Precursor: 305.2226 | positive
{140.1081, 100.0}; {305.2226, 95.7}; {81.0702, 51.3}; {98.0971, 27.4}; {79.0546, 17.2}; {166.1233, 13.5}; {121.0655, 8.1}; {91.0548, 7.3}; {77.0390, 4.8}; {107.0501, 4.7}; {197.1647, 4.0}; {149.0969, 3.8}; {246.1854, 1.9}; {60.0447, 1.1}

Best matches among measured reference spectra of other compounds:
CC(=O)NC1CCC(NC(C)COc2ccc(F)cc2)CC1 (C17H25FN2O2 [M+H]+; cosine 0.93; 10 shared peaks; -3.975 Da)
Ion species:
[M+H]+
Which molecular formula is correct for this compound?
C18H28N2O2
Fragment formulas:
166.1233 C10H16NO+, 140.1081 C8H14NO+, 121.0655 C8H9O+, 98.0971 C6H12N+, 91.0548 C7H7+, 81.0702 C6H9+, 79.0546 C6H7+, 77.0390 C6H5+
Proposed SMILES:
CC(=O)NC1CCC(NC(C)COc2ccccc2C)CC1
Name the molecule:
N-(4-{[1-(2-methylphenoxy)propan-2-yl]amino}cyclohexyl)acetamide
Instrument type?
Bruker timsTOF Pro 2
Which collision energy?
20/40/60 eV combined
CCS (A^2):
183.9
